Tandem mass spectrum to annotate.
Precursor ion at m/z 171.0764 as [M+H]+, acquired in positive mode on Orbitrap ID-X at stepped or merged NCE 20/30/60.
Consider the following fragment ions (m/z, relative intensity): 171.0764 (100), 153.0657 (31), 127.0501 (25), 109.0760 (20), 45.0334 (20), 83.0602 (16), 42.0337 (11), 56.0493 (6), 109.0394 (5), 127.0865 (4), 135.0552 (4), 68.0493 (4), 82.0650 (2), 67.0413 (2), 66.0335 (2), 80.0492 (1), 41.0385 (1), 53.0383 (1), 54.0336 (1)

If [M+H]+ is correct, the neutral compound is 171.0764 - 1.0073 = 170.0691 Da.
Neutral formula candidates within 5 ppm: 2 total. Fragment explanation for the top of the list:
C7H10N2O3 -0.1 ppm, 97%
C5H12F2N2S +1.2 ppm, 12%
Only C7H10N2O3 explains m/z 153.0657, assigning it to C7H9N2O2+; C5H12F2N2S does not.
In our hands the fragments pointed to C7H10N2O3: -0.1 ppm, RDBE 4.
Reading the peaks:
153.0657 C7H9N2O2+, loss of water (H2O)
127.0501 C5H7N2O2+, loss of C2H4O
109.0760 C6H9N2+, loss of CH2O3
83.0602 C4H7N2+, loss of C3H4O3
45.0334 C2H5O+, loss of C5H6N2O2
Portions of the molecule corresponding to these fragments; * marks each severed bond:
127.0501 *n1ncc(C(=O)O)c1C
109.0760 *CCn1ncc(*)c1C
83.0602 *c1cnn(*)c1C
The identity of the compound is Cc1c(C(=O)O)cnn1CCO, formula C7H10N2O3.
Some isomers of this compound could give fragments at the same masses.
